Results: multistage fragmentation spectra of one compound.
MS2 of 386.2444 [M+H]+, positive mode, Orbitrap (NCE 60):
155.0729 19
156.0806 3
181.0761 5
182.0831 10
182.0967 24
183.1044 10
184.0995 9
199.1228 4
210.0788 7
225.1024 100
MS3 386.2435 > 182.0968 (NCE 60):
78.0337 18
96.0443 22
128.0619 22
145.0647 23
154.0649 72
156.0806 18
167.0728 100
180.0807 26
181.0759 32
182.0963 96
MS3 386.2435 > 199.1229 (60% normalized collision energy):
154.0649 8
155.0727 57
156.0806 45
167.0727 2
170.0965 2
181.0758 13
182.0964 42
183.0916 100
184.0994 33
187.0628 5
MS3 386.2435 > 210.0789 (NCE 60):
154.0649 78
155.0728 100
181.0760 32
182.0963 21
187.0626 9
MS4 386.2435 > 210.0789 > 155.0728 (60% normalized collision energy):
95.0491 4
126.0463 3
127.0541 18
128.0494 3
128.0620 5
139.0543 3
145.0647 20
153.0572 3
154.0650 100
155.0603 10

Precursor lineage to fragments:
C22H32N3O3+ -(C9H20N2O3)-> C13H12N+
C22H32N3O3+ -(C9H17NO3)-> C13H15N2+
C22H32N3O3+ -(C9H22NO2)-> C13H10N2O+ -(C2HNO)-> C11H9N+
Formula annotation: C22H31N3O3
Structure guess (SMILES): CC(NC(=O)NC(CO)CC(O)C(C)(C)C)c1ccc(-c2ccncc2)cc1
